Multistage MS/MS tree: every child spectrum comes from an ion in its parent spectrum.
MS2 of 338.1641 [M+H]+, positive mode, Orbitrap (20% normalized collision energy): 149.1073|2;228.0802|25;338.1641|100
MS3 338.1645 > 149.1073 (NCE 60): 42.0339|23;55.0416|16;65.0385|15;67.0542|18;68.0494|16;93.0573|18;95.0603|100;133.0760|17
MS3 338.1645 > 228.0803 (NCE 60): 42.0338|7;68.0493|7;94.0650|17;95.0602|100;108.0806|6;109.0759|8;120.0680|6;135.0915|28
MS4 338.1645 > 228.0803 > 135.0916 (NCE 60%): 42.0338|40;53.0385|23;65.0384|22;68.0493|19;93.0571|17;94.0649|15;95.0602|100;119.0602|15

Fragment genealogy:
C15H24N5O2S+ -(C6H11N3O2S)-> C9H13N2+
C15H24N5O2S+ -(C6H10N2)-> C9H14N3O2S+ -(CH3NO2S)-> C8H11N2+
formula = C15H23N5O2S
smiles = CCn1cc(S(=O)(=O)N2CCCC(c3ccn(C)n3)C2)nc1C
